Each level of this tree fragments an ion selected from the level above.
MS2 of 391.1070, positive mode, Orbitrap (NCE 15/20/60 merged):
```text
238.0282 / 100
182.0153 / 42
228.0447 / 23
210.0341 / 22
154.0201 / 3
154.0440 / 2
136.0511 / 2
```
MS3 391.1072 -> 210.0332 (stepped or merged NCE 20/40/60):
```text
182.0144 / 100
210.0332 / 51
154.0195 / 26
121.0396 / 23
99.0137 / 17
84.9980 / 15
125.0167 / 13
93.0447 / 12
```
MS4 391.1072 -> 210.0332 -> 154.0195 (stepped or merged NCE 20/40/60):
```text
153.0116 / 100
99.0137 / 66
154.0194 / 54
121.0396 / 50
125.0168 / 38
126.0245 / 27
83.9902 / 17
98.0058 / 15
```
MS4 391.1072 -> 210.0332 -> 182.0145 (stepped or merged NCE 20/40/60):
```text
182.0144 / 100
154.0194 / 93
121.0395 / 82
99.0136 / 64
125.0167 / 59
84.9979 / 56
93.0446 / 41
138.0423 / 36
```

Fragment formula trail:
C17H19N4O5S+ -(C9H11NO3)-> C8H8N3O2S+ -(C2H2NO)-> C6H6N2OS+
C17H19N4O5S+ -(C9H11NO3)-> C8H8N3O2S+ -(CH2N)-> C7H6N2O2S+
ADDUCT	[M+H]+
FORMULA	C17H18N4O5S
SMILES	COc1ccc(NC(=O)Cn2ncc3c(c2=O)N(C)C(=O)CS3)c(OC)c1
